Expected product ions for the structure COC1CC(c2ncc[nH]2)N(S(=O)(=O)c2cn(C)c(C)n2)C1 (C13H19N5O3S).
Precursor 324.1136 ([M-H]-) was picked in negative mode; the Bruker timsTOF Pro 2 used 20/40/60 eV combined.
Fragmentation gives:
• [95.0618,27]
• [105.0461,25]
• [107.0616,4]
• [149.0719,2]
• [159.0231,92]
• [174.0344,13]
• [292.0880,100]
• [324.1131,20]
CCS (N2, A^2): 170.4
